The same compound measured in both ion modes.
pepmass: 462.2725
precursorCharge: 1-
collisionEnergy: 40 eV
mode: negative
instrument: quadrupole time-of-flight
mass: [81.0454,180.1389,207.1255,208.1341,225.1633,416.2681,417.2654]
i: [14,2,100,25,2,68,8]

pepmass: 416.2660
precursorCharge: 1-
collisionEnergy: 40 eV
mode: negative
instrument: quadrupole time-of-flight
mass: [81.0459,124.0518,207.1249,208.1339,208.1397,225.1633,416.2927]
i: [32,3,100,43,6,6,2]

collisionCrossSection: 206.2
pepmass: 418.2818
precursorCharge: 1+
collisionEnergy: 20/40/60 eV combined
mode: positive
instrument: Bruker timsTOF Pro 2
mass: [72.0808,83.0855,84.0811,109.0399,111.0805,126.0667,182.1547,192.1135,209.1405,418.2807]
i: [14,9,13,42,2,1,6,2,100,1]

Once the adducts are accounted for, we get 417.2743 from 462.2725 as [M+HCOO]-; 417.2733 from 416.2660 as [M-H]-; 417.2745 from 418.2818 as [M+H]+.
{"formula": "C22H35N5O3", "fragments": "from the [M-H]- precursor, 208.1339 C12H18NO2-, 207.1249 C10H15N4O-, 124.0518 C5H6N3O-, 81.0459 C4H5N2-", "name": "N-{1-[2-(cyclohexylformamido)-3-methylbutanoyl]piperidin-4-yl}-1-methyl-1H-pyrazole-4-carboxamide", "smiles": "CC(C)C(NC(=O)C1CCCCC1)C(=O)N1CCC(NC(=O)c2cnn(C)c2)CC1"}
